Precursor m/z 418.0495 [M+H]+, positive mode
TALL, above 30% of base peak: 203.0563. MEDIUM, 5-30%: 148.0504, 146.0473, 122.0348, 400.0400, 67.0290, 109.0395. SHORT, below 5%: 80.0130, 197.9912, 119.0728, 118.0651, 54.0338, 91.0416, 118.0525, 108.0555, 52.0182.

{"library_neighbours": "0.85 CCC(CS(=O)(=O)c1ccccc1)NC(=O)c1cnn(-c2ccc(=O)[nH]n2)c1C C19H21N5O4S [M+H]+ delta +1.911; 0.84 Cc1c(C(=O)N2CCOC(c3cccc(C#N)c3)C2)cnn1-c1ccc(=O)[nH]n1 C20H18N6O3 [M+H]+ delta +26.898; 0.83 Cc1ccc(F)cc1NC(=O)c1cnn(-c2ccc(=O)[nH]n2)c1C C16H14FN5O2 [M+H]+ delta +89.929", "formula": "C17H16BrN5O3", "fragments": "400.0400 C17H15BrN5O2+; 203.0563 C9H7N4O2+; 148.0504 C7H6N3O+; 122.0348 C5H4N3O+; 67.0290 C3H3N2+", "smiles": "Cc1c(C(=O)NCC(O)c2cccc(Br)c2)cnn1-c1ccc(=O)[nH]n1", "instrument": "Orbitrap ID-X, MSn scans merged into one pseudo-MS2", "collision_energy": "stepped or merged NCE 15/20/40/60"}
